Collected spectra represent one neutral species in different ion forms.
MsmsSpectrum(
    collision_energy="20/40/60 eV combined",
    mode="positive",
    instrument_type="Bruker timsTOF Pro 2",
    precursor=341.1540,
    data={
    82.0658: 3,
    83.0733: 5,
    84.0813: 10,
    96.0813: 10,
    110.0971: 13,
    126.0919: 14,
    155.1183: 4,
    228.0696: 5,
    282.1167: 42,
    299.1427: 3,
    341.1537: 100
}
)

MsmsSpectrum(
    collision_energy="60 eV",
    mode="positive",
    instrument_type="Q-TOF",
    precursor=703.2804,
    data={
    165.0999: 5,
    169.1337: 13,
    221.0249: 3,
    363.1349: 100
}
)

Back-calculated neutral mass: 340.1467 from 341.1540 as [M+H]+, 340.1456 from 703.2804 as [2M+Na]+.
Formula: C16H24N2O4S
Fragments: from the [M+H]+ precursor, 282.1167 C14H20NO3S+; 126.0919 C7H12NO+; 110.0971 C7H12N+; 96.0813 C6H10N+; 84.0813 C5H10N+
Smiles: COc1cccc(S(=O)(=O)CCN2CCCC(NC(C)=O)C2)c1
Name: N-{1-[2-(3-methoxybenzenesulfonyl)ethyl]piperidin-3-yl}acetamide
